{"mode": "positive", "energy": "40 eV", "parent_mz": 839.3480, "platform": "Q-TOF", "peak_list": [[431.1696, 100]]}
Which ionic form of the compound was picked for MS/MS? [2M+Na]+
Molecular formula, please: C22H24N4O4
Can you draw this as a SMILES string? C1(C(=O)Nc2cccc(NC(=O)c3ccoc3)c2)CCOC1c1cnn(C(C)C)c1
